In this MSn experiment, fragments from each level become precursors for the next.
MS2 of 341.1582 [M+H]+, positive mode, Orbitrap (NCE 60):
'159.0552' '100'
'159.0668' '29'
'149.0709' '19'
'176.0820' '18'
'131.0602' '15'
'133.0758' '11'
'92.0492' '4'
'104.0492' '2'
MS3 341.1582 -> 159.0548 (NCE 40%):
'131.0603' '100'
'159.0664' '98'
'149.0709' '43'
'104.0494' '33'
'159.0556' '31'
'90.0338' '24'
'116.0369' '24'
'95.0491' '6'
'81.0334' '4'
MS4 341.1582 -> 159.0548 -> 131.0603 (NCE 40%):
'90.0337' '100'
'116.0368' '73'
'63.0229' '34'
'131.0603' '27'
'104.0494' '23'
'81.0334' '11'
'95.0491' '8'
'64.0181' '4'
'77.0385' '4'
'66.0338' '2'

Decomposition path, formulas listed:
C16H20F3N4O+ -(C7H13F3N2)-> C9H7N2O+ -(CO)-> C8H7N2+
{"formula": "C16H19F3N4O", "smiles": "Cn1cnc2cc(C(=O)NC3CCN(CC(F)(F)F)CC3)ccc21"}
